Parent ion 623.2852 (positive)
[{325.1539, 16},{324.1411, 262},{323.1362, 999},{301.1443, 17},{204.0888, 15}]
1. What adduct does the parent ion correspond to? [2M+Na]+
2. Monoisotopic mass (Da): 300.1474
3. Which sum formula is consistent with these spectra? C17H20N2O3
4. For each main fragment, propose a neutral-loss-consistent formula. 323.1362 C17H20N2NaO3+
5. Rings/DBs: 9
6. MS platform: Bruker timsTOF Pro 2
7. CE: 20/40/60 eV combined
8. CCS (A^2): 237.8
